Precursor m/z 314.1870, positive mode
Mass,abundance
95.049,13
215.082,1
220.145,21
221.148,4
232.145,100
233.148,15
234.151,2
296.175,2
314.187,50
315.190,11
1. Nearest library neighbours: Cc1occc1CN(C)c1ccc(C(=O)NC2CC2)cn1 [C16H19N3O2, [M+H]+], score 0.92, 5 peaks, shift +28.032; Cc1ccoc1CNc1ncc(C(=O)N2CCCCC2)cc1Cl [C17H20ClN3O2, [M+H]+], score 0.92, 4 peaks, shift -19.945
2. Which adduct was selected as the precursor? [M+H]+
3. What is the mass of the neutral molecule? 313.1790
4. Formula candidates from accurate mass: C10H25ClFN7O (+1.3 ppm), C18H23N3O2 (+2.2 ppm), C8H21F2N9O2 (+3.5 ppm), C12H25F2N3O4 (-5.1 ppm), C14H29ClFNO3 (-7.3 ppm); 25 CHNOPSFCl formulas within 10 ppm
5. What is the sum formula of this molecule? C18H23N3O2
6. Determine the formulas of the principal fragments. 232.145 C13H18N3O+; 220.145 C12H18N3O+; 95.049 C6H7O+
7. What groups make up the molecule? amide, pyridine, piperidine, furan
8. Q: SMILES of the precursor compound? C1C(C)CCCN1C(=O)c1ccc(NCc2ccoc2C)nc1
9. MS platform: Bruker timsTOF Pro 2
10. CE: 20 eV
11. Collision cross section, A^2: 181.8
